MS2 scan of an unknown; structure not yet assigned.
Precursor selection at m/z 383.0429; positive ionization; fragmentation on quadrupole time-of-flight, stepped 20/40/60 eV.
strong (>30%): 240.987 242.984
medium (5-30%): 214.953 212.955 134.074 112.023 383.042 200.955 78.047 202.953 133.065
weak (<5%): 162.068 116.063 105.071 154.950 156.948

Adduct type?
[M+H]+
What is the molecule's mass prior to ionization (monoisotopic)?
382.0351
Precursor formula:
C16H20BrN2O2S+
Product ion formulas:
240.987 C10H10BrO2+; 212.955 C8H6BrO2+; 200.955 C7H6BrO2+; 134.074 C9H10O+; 112.023 C5H6NS+
Give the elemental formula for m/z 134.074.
C9H10O+
Q: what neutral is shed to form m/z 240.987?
C6H10N2S
Formula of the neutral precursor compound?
C16H19BrN2O2S
IHD?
8
Groups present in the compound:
tertiary amine, benzene ring, thiazole, aryl bromide
Best-matching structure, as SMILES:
Cc1ncsc1CN(C)Cc1cc2c(cc1Br)OCCCO2
